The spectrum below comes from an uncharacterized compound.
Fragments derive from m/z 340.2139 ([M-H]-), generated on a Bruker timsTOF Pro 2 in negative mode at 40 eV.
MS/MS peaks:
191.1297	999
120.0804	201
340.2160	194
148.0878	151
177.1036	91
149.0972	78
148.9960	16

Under [M-H]-, neutral M equals 340.2139 + 1.0073 = 341.2212 Da.
Filtering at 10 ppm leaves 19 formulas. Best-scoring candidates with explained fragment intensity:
C19H27N5O -1.1 ppm, 99%
C16H28FN5O2 -4.5 ppm, 99%
C17H32N3O2P -6.0 ppm, 99%
C18H32ClN3O -6.5 ppm, 99%
Result: C19H27N5O (-1.1 ppm, RDBE 9). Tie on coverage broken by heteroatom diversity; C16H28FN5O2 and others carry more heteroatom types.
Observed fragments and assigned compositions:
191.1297 C10H15N4-, loss of C9H11NO
177.1036 C10H13N2O-, loss of C9H13N3
148.0878 C8H10N3-, loss of C11H16N2O
120.0804 C8H10N-, loss of C11H16N4O
The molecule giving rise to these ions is CCc1nc(C2CCN(CC(=O)Nc3ccc(C)cc3C)CC2)n[nH]1 (C19H27N5O).
Isomers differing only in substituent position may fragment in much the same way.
